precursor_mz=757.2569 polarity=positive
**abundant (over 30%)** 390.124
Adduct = [2M+Na]+
Neutral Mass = 367.1332
Formula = C20H18FN3O3
Smiles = C1CC1(NC(=O)c1nn(-c2ccc(OC)cc2)cc1O)c1cccc(F)c1
Instrument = Bruker timsTOF Pro 2
Collision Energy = 20/40/60 eV combined
Ccs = 271.5
